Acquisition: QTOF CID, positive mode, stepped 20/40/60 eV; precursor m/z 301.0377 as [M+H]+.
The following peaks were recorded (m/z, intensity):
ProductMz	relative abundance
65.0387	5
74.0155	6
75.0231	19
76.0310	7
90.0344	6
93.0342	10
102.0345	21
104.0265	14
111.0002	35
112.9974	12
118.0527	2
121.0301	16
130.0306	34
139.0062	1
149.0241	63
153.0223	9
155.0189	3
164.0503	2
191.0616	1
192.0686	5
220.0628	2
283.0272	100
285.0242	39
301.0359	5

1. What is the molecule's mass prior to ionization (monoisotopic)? 300.0302
2. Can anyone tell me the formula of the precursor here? C15H10ClN2O3+
3. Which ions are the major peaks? 283.0272 C15H8ClN2O2+; 153.0223 C7H6ClN2+; 130.0306 C8H4NO+; 121.0301 C7H5O2+; 111.0002 C6H4Cl+; 93.0342 C6H5O+; 76.0310 C6H4+; 75.0231 C6H3+
4. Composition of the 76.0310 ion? C6H4+
5. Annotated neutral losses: H2O (water) to 283.0272
6. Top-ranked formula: C15H9ClN2O3
7. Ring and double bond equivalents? 12
8. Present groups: carboxylic acid, benzene ring, aryl chloride
9. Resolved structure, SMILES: O=C(O)c1ccccc1-c1nc(-c2cccc(Cl)c2)no1
10. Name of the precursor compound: 2-[3-(3-chlorophenyl)-1,2,4-oxadiazol-5-yl]benzoic acid
